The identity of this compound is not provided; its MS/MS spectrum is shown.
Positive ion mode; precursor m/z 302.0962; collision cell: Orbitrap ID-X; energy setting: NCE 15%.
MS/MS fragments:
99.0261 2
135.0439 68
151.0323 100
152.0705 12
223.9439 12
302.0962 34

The [M+H]+ assignment implies a neutral mass of 302.0962 - 1.0073 = 301.0889 Da.
At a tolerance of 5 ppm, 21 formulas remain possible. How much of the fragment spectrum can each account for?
C8H15N9S2 -0.9 ppm, 59%
C15H15N3O2S +1.4 ppm, 94%
C12H16FN3O3S -2.4 ppm, 94%
C14H17ClFNO3 +2.7 ppm, 92%
C13H17FNO4P +3.3 ppm, 92%
Tied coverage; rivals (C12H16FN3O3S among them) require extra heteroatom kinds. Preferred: C15H15N3O2S, +1.4 ppm, RDBE 10.
Consistent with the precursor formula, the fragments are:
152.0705 C8H10NO2+, loss of C7H6N2S
151.0323 C7H7N2S+, loss of C8H9NO2
135.0439 C8H7O2+, loss of C7H9N3S; methylenedioxybenzyl or methoxybenzoyl
Structural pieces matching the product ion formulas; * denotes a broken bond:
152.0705 *NC(=O)c1ccc(OC)cc1
151.0323 *C(=S)Nc1ncccc1C
135.0439 *C(=O)c1ccc(OC)cc1
This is 4-methoxy-N-[(3-methylpyridin-2-yl)carbamothioyl]benzamide (C15H15N3O2S): c1cc(C(=O)NC(=S)Nc2ncccc2C)ccc1OC
